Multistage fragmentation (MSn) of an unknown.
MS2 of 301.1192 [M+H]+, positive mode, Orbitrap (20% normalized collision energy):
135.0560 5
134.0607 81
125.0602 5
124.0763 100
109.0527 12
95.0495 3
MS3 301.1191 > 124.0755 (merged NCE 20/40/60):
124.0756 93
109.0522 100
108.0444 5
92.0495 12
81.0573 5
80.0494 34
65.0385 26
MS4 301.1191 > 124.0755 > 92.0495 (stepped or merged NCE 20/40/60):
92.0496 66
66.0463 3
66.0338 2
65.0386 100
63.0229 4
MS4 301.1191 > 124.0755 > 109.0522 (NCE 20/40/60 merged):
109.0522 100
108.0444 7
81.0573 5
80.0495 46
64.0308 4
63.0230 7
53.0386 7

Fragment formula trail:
C16H17N2O4+ -(C9H7NO3)-> C7H10NO+ -(CH4O)-> C6H6N+
C16H17N2O4+ -(C9H7NO3)-> C7H10NO+ -(CH3)-> C6H7NO+
Neutral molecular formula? C16H16N2O4. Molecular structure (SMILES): COc1ccc(C=NOC(=O)Nc2ccccc2OC)cc1.
